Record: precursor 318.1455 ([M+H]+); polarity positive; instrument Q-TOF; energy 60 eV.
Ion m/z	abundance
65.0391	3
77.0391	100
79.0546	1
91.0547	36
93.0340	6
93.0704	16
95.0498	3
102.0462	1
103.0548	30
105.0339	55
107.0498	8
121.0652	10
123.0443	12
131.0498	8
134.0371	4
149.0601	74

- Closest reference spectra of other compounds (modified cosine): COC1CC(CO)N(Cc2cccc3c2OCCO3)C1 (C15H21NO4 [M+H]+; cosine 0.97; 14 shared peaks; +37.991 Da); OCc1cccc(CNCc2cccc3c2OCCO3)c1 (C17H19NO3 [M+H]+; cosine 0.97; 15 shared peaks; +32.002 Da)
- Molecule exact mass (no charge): 317.1376
- Give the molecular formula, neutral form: C16H19N3O4
- Main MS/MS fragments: 149.0601 C9H9O2+, 105.0339 C7H5O+, 103.0548 C8H7+, 91.0547 C7H7+, 77.0391 C6H5+
- Single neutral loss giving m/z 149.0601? C7H11N3O2
- Indicative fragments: 91.0547 = benzyl/tropylium, 77.0391 = phenyl
- Structure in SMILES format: CCN(Cc1cccc2c1OCCO2)C(=O)Nc1cc(C)on1
- Identified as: 1-[(2,3-dihydro-1,4-benzodioxin-5-yl)methyl]-1-ethyl-3-(5-methyl-1,2-oxazol-3-yl)urea
